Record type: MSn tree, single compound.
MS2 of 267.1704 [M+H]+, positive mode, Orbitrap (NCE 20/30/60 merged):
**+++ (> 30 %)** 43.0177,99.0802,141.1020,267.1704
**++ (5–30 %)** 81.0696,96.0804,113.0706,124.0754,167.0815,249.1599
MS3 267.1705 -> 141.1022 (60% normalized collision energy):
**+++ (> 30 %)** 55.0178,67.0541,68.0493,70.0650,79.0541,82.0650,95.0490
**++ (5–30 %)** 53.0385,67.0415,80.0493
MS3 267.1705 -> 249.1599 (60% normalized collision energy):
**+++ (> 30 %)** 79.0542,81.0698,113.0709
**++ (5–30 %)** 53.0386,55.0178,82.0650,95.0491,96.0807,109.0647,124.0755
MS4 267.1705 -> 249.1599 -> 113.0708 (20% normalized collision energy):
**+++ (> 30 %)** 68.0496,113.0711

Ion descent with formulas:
C14H23N2O3+ -(C7H10O2)-> C7H13N2O+
C14H23N2O3+ -(H2O)-> C14H21N2O2+ -(C9H12O)-> C5H9N2O+
Neutral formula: C14H22N2O3. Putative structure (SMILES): CC1CC(C)C(C(=O)N2CCC3(CNC(=O)C3)C2)O1.
